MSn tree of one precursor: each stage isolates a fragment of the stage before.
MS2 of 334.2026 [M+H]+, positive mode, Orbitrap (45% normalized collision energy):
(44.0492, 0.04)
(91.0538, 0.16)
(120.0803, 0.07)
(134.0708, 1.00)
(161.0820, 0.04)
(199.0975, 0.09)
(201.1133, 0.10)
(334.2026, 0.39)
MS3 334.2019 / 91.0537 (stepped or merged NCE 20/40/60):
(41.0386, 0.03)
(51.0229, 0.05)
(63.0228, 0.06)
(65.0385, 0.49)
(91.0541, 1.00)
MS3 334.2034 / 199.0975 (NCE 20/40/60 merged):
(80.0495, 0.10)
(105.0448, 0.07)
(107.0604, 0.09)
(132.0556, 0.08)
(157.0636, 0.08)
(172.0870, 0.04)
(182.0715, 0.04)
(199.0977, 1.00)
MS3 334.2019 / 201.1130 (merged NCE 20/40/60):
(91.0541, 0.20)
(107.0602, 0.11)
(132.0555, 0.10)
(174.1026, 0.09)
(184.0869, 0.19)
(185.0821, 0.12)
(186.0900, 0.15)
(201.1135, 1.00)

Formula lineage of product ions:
C20H24N5+, minus C13H17N5 gives C7H7+
C20H24N5+, minus C9H13N gives C11H11N4+
C20H24N5+, minus C9H11N gives C11H13N4+
Q: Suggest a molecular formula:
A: C20H23N5
Q: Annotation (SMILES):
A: Cc1cc2ncnc(N3CC4CN(Cc5ccccc5)CC4C3)c2[nH]1
